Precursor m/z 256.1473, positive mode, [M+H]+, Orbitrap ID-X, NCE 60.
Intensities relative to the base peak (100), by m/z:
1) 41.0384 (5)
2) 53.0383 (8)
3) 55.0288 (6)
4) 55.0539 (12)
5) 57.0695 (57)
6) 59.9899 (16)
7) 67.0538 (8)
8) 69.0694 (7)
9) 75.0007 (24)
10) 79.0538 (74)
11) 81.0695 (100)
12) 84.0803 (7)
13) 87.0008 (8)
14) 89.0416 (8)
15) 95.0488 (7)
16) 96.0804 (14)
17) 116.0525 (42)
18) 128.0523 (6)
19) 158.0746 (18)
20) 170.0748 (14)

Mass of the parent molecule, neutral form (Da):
255.1405
Identify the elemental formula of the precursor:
C12H22N3OS+
Major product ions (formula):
170.0748 C7H12N3S+; 158.0746 C6H12N3S+; 96.0804 C6H10N+; 87.0008 C2H3N2S+; 81.0695 C6H9+; 79.0538 C6H7+; 57.0695 C4H9+; 55.0539 C4H7+
Give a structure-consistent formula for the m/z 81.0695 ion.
C6H9+
Which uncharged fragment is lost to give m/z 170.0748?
C5H10O
Any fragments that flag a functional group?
57.0695 = butyl cation
Based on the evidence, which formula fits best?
C12H21N3OS
Unsaturation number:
4
Structural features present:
alcohol
Give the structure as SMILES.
CC(C)(C)c1nsc(NCC2(O)CCCC2)n1
